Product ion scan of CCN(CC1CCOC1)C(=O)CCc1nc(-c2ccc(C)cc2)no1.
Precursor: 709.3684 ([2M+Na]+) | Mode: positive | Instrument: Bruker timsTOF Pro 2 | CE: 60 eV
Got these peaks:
155.0599 (91), 206.1160 (253), 212.1280 (244), 234.1099 (721), 366.1789 (999)
